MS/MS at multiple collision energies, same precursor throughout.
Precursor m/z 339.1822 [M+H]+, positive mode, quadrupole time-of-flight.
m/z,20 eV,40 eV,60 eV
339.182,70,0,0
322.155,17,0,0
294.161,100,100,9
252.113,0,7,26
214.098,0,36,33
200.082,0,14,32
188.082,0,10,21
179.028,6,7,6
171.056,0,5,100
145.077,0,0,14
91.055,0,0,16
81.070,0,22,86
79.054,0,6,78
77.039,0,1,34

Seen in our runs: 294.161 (C18H20N3O+) tops the low-energy scan, 171.056 (C10H7N2O+) tops the high-energy scan.
Question: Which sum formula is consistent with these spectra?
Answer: C19H22N4O2
Question: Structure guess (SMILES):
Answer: NC(=O)C1CC2CCCCC2N1c1nccc(Oc2ccccc2)n1
